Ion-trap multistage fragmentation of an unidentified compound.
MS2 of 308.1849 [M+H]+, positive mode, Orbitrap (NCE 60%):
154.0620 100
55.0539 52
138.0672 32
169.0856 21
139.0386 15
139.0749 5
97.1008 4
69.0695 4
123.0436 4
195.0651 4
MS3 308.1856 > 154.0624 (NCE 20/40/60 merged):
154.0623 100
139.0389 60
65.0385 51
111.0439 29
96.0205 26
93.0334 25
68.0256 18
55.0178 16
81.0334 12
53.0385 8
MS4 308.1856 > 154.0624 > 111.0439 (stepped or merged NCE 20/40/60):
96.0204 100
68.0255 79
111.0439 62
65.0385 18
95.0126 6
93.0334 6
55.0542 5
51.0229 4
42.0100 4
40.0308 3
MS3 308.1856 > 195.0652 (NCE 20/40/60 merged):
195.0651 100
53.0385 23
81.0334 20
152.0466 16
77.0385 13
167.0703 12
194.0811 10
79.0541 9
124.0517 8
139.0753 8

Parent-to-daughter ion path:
C17H26NO4+ -(C9H16NO)-> C8H10O3+ -(C2H3O)-> C6H7O2+
C17H26NO4+ -(C7H15N)-> C10H11O4+
FORMULA: C17H25NO4
SMILES: O=C(NC1CCC(C)CC1)c1cc(OC)c(OC)c(OC)c1
